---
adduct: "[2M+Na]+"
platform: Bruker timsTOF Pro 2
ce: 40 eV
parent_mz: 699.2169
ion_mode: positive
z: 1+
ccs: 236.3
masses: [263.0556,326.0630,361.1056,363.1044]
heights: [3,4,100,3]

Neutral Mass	338.1146
Formula	C15H19ClN4O3
Precursor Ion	C30H38Cl2N8NaO6+
